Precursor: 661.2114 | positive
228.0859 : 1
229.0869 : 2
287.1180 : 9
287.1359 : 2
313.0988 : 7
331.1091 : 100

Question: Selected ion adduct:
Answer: [2M+H]+
Question: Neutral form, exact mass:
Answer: 330.1016
Question: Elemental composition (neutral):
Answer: C17H15FN2O4
Question: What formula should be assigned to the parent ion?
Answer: C34H31F2N4O8+
Question: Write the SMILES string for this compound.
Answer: O=C(O)CC(=O)NCc1cccc(NC(=O)c2cccc(F)c2)c1
Question: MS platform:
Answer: Bruker timsTOF Pro 2
Question: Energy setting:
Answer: 20 eV
Question: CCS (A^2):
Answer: 237.1
